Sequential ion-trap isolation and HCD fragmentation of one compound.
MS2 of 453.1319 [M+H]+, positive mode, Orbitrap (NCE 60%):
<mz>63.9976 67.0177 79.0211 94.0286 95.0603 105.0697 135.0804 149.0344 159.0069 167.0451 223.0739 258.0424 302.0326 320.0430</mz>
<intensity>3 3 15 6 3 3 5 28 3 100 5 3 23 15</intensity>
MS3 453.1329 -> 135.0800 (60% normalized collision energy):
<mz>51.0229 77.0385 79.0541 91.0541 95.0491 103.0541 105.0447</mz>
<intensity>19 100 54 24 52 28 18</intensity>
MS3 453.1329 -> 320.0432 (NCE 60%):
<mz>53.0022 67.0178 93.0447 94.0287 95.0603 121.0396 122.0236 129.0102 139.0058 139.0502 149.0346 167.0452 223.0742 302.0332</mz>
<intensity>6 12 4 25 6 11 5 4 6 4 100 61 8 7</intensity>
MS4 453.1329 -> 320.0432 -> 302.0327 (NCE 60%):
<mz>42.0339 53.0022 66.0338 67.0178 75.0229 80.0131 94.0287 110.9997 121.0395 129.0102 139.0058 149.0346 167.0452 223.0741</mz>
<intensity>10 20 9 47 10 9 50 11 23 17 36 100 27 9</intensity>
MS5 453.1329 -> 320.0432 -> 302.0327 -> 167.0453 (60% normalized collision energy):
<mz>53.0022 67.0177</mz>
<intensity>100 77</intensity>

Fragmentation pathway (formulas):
C23H22ClN4O4+ -(C14H11ClN4O3)-> C9H11O+
- Which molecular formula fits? C23H21ClN4O4
- SMILES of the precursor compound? COc1ccccc1CCNC(=O)c1cn(C)c2c(=O)n(-c3ccc(Cl)cc3)c(=O)[nH]c12
